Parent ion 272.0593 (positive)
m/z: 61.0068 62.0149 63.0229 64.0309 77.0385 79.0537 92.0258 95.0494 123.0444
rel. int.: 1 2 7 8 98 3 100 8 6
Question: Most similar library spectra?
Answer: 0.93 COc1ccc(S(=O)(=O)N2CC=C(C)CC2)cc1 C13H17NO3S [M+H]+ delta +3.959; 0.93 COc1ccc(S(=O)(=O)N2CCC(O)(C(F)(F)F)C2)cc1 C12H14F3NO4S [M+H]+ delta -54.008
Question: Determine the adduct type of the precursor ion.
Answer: [M+H]+
Question: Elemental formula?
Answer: C11H13NO5S
Question: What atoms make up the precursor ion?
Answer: C11H14NO5S+
Question: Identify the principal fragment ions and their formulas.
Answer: 95.0494 C6H7O+; 92.0258 C6H4O+; 79.0537 C6H7+; 77.0385 C6H5+; 64.0309 C5H4+; 63.0229 C5H3+
Question: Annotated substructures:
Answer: carboxylic acid, methoxy, sulfonamide, benzene ring
Question: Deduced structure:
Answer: c1(S(=O)(=O)N2CC(C(=O)O)C2)ccc(OC)cc1
Question: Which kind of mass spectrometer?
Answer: Bruker timsTOF Pro 2
Question: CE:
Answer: 60 eV
Question: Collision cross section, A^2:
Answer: 156.1
